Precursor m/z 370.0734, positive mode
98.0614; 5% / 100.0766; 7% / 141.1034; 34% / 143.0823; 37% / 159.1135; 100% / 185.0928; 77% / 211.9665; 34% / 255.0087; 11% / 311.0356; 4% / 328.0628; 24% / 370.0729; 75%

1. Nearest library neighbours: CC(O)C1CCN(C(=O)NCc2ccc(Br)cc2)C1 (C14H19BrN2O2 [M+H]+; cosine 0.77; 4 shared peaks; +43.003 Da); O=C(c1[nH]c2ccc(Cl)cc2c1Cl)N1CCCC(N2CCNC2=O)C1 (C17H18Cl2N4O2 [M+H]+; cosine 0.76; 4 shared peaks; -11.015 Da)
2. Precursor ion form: [M+H]+
3. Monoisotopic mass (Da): 369.0647
4. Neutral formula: C16H17Cl2N3O3
5. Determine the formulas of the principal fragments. 185.0928 C8H13N2O3+, 159.1135 C7H15N2O2+, 143.0823 C6H11N2O2+
6. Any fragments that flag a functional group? 100.0766 = methylene-morpholinium
7. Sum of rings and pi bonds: 9
8. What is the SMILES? CC(=O)NCC1CN(C(=O)c2[nH]c3ccc(Cl)cc3c2Cl)CCO1
9. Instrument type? Bruker timsTOF Pro 2
10. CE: 20 eV
